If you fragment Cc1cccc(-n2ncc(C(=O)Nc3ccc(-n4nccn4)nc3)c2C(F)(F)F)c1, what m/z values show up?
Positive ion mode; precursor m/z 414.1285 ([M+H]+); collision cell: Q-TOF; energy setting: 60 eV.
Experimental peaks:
strong (>30%): 118.041 145.051 [C7H5N4+] 205.057 [C11H7F2N2+] 233.052 [C12H7F2N2O+] 253.059 [C12H8F3N2O+]
medium (5-30%): 91.055 108.056 155.061 [C10H7N2+] 161.046 172.056 178.047 183.056 [C11H7N2O+] 185.051 [C11H6FN2+] 198.053 203.062 225.064 [C11H8F3N2+] 230.071 245.083 [C15H9N4+] 257.083 [C16H9N4+] 277.088
Ion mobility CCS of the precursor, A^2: 196.0
